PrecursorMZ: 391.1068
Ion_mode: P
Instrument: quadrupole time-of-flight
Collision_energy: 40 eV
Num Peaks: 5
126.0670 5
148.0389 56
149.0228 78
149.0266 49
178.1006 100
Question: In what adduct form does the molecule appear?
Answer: [M+H]+
Question: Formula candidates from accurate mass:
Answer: C17H18N4O5S (-0.7 ppm), C14H20Cl2F4N4 (-1.5 ppm), C17H15F5N2O3 (-1.9 ppm), C10H21ClF5N4O2P (-4.0 ppm); 176 CHNOPSFCl formulas within 10 ppm
Question: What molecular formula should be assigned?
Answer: C17H18N4O5S
Question: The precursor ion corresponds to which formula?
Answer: C17H19N4O5S+
Question: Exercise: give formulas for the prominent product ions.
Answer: 148.0389 C8H6NO2+
Question: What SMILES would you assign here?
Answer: CCn1cnc2c(c1=O)CCN(S(=O)(=O)c1ccc3c(c1)NC(=O)CO3)C2
